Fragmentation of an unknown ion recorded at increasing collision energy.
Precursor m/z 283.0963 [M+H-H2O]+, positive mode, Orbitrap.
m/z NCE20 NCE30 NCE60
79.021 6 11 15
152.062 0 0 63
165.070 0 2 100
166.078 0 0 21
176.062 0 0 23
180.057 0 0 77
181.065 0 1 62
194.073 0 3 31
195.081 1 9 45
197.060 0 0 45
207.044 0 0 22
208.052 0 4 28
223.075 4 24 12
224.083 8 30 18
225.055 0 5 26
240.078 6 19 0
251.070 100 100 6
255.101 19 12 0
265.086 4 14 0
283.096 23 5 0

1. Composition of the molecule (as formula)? C17H16O5
2. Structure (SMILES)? COc1cccc(C(O)C2OC(=O)c3ccccc32)c1OC
